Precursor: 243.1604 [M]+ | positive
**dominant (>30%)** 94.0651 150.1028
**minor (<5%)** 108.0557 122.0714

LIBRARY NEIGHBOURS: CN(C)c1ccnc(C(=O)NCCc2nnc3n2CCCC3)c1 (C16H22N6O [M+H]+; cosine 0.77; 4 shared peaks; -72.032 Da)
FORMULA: C14H19N4+
FRAGMENTS: 150.1028 C8H12N3+; 122.0714 C6H8N3+; 94.0651 C6H8N+
CLASS: Organoheterocyclic compounds > Diazines > Pyrimidines and pyrimidine derivatives
SMILES: CCCc1ncc(C[n+]2ccccc2C)c(N)n1
NAME: amprolium
INSTRUMENT: Orbitrap ID-X
COLLISION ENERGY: NCE 20%
